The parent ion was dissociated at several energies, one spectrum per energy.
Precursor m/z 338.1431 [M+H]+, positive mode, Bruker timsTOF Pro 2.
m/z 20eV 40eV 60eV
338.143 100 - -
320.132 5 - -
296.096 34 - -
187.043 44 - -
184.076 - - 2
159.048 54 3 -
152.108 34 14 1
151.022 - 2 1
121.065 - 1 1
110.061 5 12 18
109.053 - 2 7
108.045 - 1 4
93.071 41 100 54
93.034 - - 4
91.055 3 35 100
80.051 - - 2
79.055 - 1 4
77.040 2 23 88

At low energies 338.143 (C17H24NO4S+) dominates the spectrum; 91.055 (C7H7+) does so at high energies.
Write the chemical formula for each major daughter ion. 296.096 C14H18NO4S+; 187.043 C8H11O3S+; 159.048 C7H11O2S+; 152.108 C9H14NO+; 110.061 C6H8NO+; 93.071 C7H9+; 91.055 C7H7+; 77.040 C6H5+
Formula: C17H23NO4S
What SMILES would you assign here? CC(C)Oc1ccc(NC(=O)C2CC23CCS(=O)(=O)CC3)cc1
